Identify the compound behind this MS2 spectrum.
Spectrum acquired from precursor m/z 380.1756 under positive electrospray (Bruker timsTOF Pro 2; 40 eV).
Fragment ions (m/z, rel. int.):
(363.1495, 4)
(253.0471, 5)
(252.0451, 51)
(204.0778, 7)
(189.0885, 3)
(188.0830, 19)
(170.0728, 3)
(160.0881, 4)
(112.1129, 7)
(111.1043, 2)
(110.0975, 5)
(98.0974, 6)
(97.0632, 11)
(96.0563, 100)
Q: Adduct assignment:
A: [M+H]+
Q: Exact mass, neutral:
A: 379.1678
Q: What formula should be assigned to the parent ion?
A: C17H26N5O3S+
Q: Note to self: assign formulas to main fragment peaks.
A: 252.0451 C10H10N3O3S+, 188.0830 C10H10N3O+, 96.0563 C4H6N3+
Q: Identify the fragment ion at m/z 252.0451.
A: C10H10N3O3S+
Q: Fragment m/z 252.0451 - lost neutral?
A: C7H16N2
Q: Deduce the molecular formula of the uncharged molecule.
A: C17H25N5O3S
Q: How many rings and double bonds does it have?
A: 8
Q: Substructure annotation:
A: primary amine; sulfonamide; benzene ring; piperidine
Q: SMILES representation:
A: CC1CCCN(S(=O)(=O)c2ccc(OCc3ncnn3C)cc2)C1CN
